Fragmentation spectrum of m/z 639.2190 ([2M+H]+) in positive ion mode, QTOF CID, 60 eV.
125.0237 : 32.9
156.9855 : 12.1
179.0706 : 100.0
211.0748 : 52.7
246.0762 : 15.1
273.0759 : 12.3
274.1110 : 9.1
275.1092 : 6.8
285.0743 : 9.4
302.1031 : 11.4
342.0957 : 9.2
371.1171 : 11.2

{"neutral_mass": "319.1056", "formula": "C16H17NO6", "rdbe": "9", "name": "5-{[(3,5-dimethoxy-4-methylphenyl)formamido]methyl}furan-2-carboxylic acid", "smiles": "COc1cc(C(=O)NCc2ccc(C(=O)O)o2)cc(OC)c1C"}
